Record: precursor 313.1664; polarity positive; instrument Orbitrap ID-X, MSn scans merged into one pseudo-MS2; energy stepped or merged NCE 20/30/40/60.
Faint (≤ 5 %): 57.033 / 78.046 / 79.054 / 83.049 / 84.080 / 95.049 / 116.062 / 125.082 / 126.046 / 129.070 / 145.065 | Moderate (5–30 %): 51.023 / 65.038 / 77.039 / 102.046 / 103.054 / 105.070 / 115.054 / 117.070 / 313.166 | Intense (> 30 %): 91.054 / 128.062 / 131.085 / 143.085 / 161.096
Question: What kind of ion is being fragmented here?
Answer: [M+H]+
Question: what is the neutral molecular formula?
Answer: C17H20N4O2
Question: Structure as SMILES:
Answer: O=C(N1CC(n2nccn2)C1)C1(c2ccccc2)CCOCC1
